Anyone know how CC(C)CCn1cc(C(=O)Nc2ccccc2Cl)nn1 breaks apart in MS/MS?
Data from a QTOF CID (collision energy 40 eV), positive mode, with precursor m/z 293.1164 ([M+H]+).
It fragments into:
above 30% of base peak: [71.086 179.038]
5-30%: [98.097 111.000 117.058 132.070 133.053 138.011 140.026 145.076 150.011 152.026 160.064 166.097 168.022 173.072 178.006 187.087]
below 5%: [180.022 193.054]
CCS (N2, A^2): 169.2
